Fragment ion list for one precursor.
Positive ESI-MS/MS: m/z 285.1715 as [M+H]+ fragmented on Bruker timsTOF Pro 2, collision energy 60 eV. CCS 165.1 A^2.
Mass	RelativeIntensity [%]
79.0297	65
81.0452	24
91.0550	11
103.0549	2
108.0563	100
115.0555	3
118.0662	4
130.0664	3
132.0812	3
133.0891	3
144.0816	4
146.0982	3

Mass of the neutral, [M+H]+ basis: 285.1715 - 1.0073 = 284.1642 Da
Mass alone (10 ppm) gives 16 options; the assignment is C16H20N4O, error +1.8 ppm, RDBE 9.
Can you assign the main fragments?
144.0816 C10H10N+, loss of C6H11N3O
118.0662 C8H8N+, loss of C8H13N3O
115.0555 C9H7+, loss of C7H14N4O
108.0563 C5H6N3+, loss of C11H15NO
91.0550 C7H7+, loss of C9H14N4O; benzyl/tropylium
81.0452 C4H5N2+, loss of C12H16N2O
79.0297 C4H3N2+, loss of C12H18N2O
It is N-{[(2S,3S)-4-methyl-3-phenylmorpholin-2-yl]methyl}pyrazin-2-amine, C16H20N4O; SMILES string CN1CCOC(CNc2cnccn2)C1c1ccccc1.
